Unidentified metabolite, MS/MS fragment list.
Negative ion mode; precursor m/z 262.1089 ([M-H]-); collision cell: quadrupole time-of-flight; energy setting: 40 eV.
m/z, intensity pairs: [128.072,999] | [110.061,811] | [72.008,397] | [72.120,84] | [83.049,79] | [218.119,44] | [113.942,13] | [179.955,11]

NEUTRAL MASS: 263.1158
PRECURSOR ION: C14H16NO4-
FRAGMENTS: 218.119 C13H16NO2-; 128.072 C6H10NO2-; 110.061 C6H8NO-; 83.049 C5H7O-; 72.008 C2H2NO2-
NEUTRAL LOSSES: CO2 (carbon dioxide) to 218.119
FORMULA: C14H17NO4
RDBE: 7
GROUPS: carboxylic acid, amide, benzene ring
NAME: 4-{[(5-methyloxolan-2-yl)formamido]methyl}benzoic acid
SMILES: CC1CCC(C(=O)NCc2ccc(C(=O)O)cc2)O1
